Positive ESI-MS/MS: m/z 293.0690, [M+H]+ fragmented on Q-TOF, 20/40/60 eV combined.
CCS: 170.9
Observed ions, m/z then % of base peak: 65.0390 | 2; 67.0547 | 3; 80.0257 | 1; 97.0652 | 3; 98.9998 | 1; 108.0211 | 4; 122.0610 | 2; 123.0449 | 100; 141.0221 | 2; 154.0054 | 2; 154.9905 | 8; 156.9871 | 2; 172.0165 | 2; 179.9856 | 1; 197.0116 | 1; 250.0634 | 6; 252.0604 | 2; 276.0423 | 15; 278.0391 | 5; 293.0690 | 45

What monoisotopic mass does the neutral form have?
292.0615
What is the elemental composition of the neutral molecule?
C14H13ClN2O3
MS2 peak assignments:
276.0423 C14H11ClNO3+, 250.0634 C13H13ClNO2+, 123.0449 C7H7O2+, 67.0547 C5H7+
Substructure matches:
amide, benzene ring, furan, aryl chloride
What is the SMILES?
CCc1ccc(C(=O)Nc2ccc(C(N)=O)c(Cl)c2)o1
Exam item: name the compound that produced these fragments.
N-(4-carbamoyl-3-chlorophenyl)-5-ethylfuran-2-carboxamide
